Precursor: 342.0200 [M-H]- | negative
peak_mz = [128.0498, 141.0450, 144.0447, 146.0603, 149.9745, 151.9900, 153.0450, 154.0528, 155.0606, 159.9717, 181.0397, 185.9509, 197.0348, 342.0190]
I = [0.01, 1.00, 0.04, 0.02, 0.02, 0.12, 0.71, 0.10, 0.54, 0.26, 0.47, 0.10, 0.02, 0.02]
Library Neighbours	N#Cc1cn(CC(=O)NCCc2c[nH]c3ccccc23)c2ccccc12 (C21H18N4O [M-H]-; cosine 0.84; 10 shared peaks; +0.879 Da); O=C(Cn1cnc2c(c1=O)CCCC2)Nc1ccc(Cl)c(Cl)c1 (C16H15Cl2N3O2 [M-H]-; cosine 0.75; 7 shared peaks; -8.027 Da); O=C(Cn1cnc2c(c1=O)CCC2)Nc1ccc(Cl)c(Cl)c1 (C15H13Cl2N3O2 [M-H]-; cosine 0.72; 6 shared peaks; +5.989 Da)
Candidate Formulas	C9H15Cl2N5O3S (0.0 ppm), C9H14ClF4NO4S (+1.3 ppm), C17H11Cl2N3O (-1.9 ppm), C13H14NO6PS (-1.9 ppm), C11H5F4N7S (+2.8 ppm); 56 CHNOPSFCl formulas within 5 ppm
Formula	C17H11Cl2N3O
Name	2-(3-cyano-1H-indol-1-yl)-N-(2,3-dichlorophenyl)acetamide
Smiles	N#Cc1cn(CC(=O)Nc2cccc(Cl)c2Cl)c2ccccc12
Instrument	Orbitrap ID-X
Collision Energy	NCE 45
